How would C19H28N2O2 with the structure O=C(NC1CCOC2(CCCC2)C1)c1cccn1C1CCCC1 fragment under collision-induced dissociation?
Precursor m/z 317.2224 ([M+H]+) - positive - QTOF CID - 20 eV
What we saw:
162.0922 100
179.1189 40
317.2232 16
139.1129 13
235.1449 9
121.1020 7
111.0563 6
192.1394 3
94.0293 3
218.1182 2
